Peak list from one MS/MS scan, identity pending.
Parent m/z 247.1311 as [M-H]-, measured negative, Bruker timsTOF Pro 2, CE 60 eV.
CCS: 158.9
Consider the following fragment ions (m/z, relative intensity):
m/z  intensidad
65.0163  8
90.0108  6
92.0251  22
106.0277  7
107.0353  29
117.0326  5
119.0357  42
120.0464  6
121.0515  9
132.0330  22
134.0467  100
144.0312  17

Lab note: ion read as [M-H]-, so M = 247.1311 + 1.0073 = 248.1384 Da.
With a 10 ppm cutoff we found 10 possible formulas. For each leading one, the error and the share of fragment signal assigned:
C11H16N6O -0.7 ppm, 100%
C10H20N2O5 +4.7 ppm, 75%
C8H17FN6O2 -5.3 ppm, 17%
C9H21N4O2P -7.4 ppm, 15%
C10H21ClN4O -8.1 ppm, 13%
Most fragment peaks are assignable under C11H16N6O, so it is kept (-0.7 ppm, RDBE 7).
Fragment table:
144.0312 C6H2N5-, loss of C5H13NO
134.0467 C5H4N5-, loss of C6H11NO; deprotonated adenine
132.0330 C5H2N5-, loss of C6H13NO
121.0515 C5H5N4-, loss of C6H10N2O
119.0357 C5H3N4-, loss of C6H12N2O
Formula C11H16N6O - structure CCC(C)NC(=O)Cn1cnc2c(N)ncnc21.
